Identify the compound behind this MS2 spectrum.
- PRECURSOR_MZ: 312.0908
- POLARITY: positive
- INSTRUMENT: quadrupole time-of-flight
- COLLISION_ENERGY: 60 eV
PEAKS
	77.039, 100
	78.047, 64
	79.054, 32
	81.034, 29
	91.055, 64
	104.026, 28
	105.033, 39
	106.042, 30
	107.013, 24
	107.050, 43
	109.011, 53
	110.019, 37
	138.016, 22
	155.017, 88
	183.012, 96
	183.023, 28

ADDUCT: [M+H]+
NEUTRAL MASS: 311.0827
FRAGMENTS: 183.012 C8H7O3S+, 155.017 C7H7O2S+, 109.011 C6H5S+, 78.047 C6H6+, 77.039 C6H5+
DIAGNOSTIC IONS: 105.033 = benzoyl; 77.039 = phenyl
FORMULA: C14H17NO5S
RDBE: 7
SMILES: CS(=O)(=O)c1cccc(C(=O)N2CCCC(C(=O)O)C2)c1
